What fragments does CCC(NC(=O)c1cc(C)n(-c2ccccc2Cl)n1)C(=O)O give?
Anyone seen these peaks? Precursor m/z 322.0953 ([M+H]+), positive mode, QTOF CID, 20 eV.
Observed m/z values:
219.0329   100, 237.0434   10, 276.0903   34, 322.0958   6
CCS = 175.8
